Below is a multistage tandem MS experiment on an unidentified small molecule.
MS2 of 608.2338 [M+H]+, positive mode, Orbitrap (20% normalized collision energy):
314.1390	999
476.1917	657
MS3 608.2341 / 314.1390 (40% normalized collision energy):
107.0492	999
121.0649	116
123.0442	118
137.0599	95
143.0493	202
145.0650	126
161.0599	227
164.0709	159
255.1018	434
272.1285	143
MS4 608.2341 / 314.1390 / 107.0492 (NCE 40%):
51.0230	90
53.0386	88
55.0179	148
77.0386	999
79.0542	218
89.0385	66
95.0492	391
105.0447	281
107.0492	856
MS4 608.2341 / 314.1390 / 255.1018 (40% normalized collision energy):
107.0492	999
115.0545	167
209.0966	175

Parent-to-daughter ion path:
C29H38NO13+, minus C11H18O9 gives C18H20NO4+, minus C11H13NO3 gives C7H7O+
C29H38NO13+, minus C11H18O9 gives C18H20NO4+, minus C2H5NO gives C16H15O3+
{"formula": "C29H37NO13", "smiles": "CC(=O)N1CCc2ccc(O)c(OC3OC(COC4OCC(O)(CO)C4O)C(O)C(O)C3O)c2C1Cc1ccc(O)cc1"}
